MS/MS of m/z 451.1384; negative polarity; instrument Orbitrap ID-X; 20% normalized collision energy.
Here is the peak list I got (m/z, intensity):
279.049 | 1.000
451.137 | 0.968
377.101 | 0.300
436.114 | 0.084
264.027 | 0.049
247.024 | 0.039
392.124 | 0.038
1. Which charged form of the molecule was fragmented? [M-H]-
2. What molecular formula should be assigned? C25H24O8
3. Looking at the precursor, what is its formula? C25H23O8-
4. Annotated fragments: 436.114 C24H20O8-; 377.101 C22H17O6-; 279.049 C13H11O7-
5. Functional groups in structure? ester, lactone, phenol, methoxy, benzene ring
6. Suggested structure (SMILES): COC(=O)C1(Cc2ccc3c(c2)C=CC(C)(C)O3)OC(=O)C(OC)=C1c1ccc(O)c(O)c1
